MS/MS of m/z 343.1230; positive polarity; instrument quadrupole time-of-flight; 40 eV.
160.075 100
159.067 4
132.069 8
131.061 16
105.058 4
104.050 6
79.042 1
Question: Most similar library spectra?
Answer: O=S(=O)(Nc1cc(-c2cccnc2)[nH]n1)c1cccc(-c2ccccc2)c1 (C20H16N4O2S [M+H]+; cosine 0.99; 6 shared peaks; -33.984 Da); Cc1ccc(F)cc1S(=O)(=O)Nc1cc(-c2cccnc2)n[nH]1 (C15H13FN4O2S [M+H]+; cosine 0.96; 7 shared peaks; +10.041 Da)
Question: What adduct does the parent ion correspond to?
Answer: [M+H]+
Question: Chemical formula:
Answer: C17H18N4O2S
Question: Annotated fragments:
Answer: 159.067 C8H7N4+
Question: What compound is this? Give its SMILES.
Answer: CC(CS(=O)(=O)Nc1cc(-c2cccnc2)n[nH]1)c1ccccc1
Question: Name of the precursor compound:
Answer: 2-phenyl-N-[3-(pyridin-3-yl)-1H-pyrazol-5-yl]propane-1-sulfonamide
